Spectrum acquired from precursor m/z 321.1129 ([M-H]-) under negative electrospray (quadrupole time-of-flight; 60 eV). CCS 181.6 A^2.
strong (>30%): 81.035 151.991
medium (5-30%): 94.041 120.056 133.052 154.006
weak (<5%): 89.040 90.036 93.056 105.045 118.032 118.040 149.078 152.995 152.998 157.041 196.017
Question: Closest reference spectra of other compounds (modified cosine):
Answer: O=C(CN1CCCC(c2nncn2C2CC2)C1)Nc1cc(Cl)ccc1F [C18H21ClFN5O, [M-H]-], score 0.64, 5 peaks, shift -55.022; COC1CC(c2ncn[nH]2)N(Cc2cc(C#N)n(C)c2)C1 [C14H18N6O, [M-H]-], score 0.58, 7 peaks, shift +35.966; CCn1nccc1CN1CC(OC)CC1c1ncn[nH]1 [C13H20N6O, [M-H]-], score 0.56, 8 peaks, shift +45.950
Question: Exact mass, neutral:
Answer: 322.1197
Question: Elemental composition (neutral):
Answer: C15H19ClN4O2
Question: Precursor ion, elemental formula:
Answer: C15H18ClN4O2-
Question: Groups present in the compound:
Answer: methoxy; tertiary amine; benzene ring; pyrrolidine; aryl chloride
Question: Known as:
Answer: 5-[(2S,4R)-1-[(3-chloro-4-methoxyphenyl)methyl]-4-methoxypyrrolidin-2-yl]-1H-1,2,4-triazole
Question: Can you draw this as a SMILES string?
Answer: COc1ccc(CN2CC(OC)CC2c2ncn[nH]2)cc1Cl
